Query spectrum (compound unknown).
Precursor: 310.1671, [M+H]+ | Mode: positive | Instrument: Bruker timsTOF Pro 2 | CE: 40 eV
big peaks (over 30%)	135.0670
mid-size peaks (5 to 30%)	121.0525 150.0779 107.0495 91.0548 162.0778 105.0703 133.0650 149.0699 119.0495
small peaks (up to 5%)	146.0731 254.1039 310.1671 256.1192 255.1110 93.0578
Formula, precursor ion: C17H20N5O+
What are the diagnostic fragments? 91.0548 = benzyl/tropylium
Which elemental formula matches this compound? C17H19N5O
Which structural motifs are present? aniline nitrogen; benzene ring
Compound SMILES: Cc1nnc2ccc(NCc3ccccc3OCC3CC3)nn12
